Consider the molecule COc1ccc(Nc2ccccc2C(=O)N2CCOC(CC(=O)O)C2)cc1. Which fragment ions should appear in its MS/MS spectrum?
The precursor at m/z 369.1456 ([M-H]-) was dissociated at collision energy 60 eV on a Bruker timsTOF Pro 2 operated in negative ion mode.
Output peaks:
118.030 -> 25 C7H4NO-, 154.066 -> 52 C11H8N-, 181.052 -> 117, 182.061 -> 167 C12H8NO-, 183.069 -> 1000 C12H9NO-, 210.056 -> 104 C13H8NO2-, 237.066 -> 33 C14H9N2O2-, 265.098 -> 29 C16H13N2O2-
